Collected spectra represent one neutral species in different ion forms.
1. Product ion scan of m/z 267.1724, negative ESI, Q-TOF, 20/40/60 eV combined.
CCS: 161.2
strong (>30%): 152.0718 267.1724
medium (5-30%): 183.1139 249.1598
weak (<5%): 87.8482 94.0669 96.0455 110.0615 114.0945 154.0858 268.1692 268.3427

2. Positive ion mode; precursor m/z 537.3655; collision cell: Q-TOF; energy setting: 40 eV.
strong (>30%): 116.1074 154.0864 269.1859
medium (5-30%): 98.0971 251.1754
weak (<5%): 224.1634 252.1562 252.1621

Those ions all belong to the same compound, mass 268.1797 from 267.1724 as [M-H]-, 268.1791 from 537.3655 as [2M+H]+.
Formula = C14H24N2O3
Fragments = from the [M-H]- precursor, 249.1598 C14H21N2O2-, 183.1139 C9H15N2O2-, 152.0718 C8H10NO2-, 110.0615 C6H8NO-, 96.0455 C5H6NO-
Smiles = CC1CCN(C(=O)CCC2(C)CCC(=O)N2)CC1O
